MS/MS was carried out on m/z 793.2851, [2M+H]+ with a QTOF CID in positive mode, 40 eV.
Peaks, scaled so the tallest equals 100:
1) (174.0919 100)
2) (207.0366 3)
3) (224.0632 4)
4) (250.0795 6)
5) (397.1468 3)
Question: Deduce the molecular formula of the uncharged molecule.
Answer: C21H18F2N4O2
Question: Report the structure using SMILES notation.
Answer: n1c(C(=O)NC(C)c2ccc3c(c2)CCC(=O)N3)ccn1-c1c(F)cccc1F
